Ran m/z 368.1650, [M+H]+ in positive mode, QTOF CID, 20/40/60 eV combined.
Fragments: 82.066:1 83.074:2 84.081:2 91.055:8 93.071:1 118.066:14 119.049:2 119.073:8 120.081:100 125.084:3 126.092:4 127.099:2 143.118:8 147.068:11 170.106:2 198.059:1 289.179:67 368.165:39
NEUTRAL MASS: 367.1566
PRECURSOR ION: C17H26N3O4S+
FRAGMENTS: 289.179 C16H23N3O2+; 120.081 C8H10N+; 118.066 C8H8N+
FORMULA: C17H25N3O4S
RDBE: 7
GROUPS: amide; aniline nitrogen; sulfonamide; benzene ring; piperidine
SMILES: O=S(C)(=O)N(CC(=O)NC1CCN(C(C)=O)CC1)c1ccccc1C
NAME: N-(1-acetylpiperidin-4-yl)-2-[N-(2-methylphenyl)methanesulfonamido]acetamide
